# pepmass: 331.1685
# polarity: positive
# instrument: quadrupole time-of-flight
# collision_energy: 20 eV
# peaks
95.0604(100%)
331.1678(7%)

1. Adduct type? [M+H]+
2. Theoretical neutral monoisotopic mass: 330.1604
3. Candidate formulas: C16H19FN6O (+2.4 ppm), C12H27FN2O5S (-3.8 ppm), C17H27ClO4 (+4.4 ppm), C16H22N6S (-4.4 ppm), C15H23FN2O5 (+6.4 ppm); 48 CHNOPSFCl formulas within 10 ppm
4. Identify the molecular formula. C16H19FN6O
5. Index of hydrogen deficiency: 10
6. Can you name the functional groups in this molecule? amide; tertiary amine; nitrile; pyrrolidine; pyrazole
7. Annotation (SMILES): Cn1cc(CN2CC(F)CC2CNC(=O)c2cc(C#N)c[nH]2)cn1
